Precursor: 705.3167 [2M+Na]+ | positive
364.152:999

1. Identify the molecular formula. C20H23NO4
2. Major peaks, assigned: 364.152 C20H23NNaO4+
3. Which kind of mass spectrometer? Bruker timsTOF Pro 2
4. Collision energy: 20/40/60 eV combined
5. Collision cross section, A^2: 280.9
